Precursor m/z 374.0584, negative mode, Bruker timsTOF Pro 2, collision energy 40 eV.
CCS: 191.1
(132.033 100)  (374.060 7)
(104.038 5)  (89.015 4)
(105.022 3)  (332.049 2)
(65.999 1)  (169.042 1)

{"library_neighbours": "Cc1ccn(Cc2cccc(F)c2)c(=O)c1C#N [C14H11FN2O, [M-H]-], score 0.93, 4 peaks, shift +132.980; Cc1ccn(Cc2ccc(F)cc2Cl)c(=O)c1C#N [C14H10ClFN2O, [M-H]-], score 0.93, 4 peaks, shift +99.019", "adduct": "[M-H]-", "formula": "C18H12F3N3OS", "smiles": "Cc1ccn(Cc2csc(-c3ccc(C(F)(F)F)cc3)n2)c(=O)c1C#N", "name": "4-methyl-2-oxo-1-({2-[4-(trifluoromethyl)phenyl]-1,3-thiazol-4-yl}methyl)-1,2-dihydropyridine-3-carbonitrile"}
